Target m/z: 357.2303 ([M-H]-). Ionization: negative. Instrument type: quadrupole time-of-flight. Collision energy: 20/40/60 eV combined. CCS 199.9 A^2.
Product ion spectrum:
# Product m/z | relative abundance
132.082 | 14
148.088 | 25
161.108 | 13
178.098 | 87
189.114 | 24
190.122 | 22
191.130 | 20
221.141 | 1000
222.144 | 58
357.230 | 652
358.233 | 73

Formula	C20H30N4O2
Precursor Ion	C20H29N4O2-
Fragments	221.141 C11H17N4O-, 178.098 C9H12N3O-
Smiles	c1(COC)n[nH]c(C2CN(C(=O)C=C3CCC(C)CC3)CC2C2CC2)n1
